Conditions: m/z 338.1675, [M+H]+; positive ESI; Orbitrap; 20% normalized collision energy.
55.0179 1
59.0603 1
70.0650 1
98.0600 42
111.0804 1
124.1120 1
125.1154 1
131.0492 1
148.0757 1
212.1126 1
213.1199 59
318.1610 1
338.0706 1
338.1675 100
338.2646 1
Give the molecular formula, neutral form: C17H21F2N3O2. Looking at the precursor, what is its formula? C17H22F2N3O2+. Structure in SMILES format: O=C1CCCC(C(=O)Nc2cc(F)c(F)cc2N2CCCCC2)N1.
